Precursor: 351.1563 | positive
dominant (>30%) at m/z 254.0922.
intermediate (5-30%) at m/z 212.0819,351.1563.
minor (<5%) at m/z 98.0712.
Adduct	[M+H]+
Candidate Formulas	C18H18N6O2 (-0.3 ppm), C15H27O7P (-1.2 ppm), C11H23F4N4O2P (-1.3 ppm); 34 CHNOPSFCl formulas within 5 ppm
Formula	C18H18N6O2
Fragments	254.0922 C14H12N3O2+; 212.0819 C12H10N3O+
Smiles	Cc1nc2c3ccccc3[nH]n2c(=O)c1CCC(=O)Nc1cnn(C)c1
Name	EiM08-38283
Instrument	Orbitrap ID-X
Collision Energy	20% (normalized)
